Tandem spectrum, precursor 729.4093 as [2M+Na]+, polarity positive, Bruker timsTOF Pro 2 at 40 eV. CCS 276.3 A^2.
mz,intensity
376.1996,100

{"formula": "C21H27N3O2", "precursor_ion": "C42H54N6NaO4+", "fragments": "376.1996 C21H27N3NaO2+"}
